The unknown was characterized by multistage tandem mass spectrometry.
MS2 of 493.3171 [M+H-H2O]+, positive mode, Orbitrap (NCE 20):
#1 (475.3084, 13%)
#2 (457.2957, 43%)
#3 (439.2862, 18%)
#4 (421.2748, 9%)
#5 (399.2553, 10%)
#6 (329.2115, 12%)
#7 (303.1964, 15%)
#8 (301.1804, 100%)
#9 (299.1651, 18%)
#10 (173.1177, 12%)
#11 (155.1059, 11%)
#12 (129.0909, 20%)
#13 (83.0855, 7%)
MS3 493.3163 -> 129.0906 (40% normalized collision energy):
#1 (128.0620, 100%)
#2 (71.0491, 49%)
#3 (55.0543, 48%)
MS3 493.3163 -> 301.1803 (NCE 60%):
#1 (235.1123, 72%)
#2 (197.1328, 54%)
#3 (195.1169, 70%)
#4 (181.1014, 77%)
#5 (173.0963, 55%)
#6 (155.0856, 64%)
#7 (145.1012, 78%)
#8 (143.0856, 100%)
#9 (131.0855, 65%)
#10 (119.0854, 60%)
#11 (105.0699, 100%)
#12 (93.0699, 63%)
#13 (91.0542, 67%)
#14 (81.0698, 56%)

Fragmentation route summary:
C28H45O7+ -(C21H32O5)-> C7H13O2+
C28H45O7+ -(C9H20O4)-> C19H25O3+
- what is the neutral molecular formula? C28H46O8
- Classification: Bile acids, alcohols and derivatives
- Give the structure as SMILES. CC(CC(O)C(C)(O)C1CCC2(O)C3=CC(=O)C4CC(O)C(O)CC4(C)C3CCC12C)C(C)(O)CO
- Which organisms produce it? Chenopodium quinoa
